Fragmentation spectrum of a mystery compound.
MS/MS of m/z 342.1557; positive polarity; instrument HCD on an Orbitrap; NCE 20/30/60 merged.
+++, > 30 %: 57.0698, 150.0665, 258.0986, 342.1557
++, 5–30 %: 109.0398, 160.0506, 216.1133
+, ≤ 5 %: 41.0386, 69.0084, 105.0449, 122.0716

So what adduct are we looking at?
[M+H]+
What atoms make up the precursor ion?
C17H20N5O3+
Exercise: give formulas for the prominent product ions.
258.0986 C12H12N5O2+; 216.1133 C12H14N3O+; 150.0665 C7H8N3O+; 109.0398 C5H5N2O+; 57.0698 C4H9+
Neutral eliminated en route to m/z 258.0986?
C5H8O
Formula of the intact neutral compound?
C17H19N5O3
Structural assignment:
Cc1cc(=O)nc(-n2nc(-c3ccco3)cc2NC(=O)C(C)(C)C)[nH]1
